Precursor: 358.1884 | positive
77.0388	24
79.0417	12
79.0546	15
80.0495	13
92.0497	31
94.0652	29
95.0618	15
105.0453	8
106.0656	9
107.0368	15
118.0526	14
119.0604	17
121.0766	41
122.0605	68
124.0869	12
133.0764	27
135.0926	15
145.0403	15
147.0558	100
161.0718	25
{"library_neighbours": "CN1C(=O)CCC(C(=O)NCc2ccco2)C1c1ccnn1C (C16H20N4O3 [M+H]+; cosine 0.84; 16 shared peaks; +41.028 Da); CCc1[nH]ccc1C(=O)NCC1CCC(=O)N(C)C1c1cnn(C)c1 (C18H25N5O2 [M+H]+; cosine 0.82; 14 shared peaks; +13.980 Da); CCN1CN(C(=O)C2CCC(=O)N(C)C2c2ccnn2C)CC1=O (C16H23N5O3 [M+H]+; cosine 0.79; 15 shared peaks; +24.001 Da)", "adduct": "[M+H]+", "formula": "C18H23N5O3", "fragments": "147.0558 C8H7N2O+; 122.0605 C7H8NO+; 121.0766 C7H9N2+", "smiles": "COc1cccc(CNC(=O)C2CCC(=O)N(C)C2c2ccnn2C)n1", "name": "(2S,3S)-N-[(6-methoxypyridin-2-yl)methyl]-1-methyl-2-(1-methyl-1H-pyrazol-5-yl)-6-oxopiperidine-3-carboxamide", "instrument": "Bruker timsTOF Pro 2", "collision_energy": "60 eV", "ccs": "179.9"}
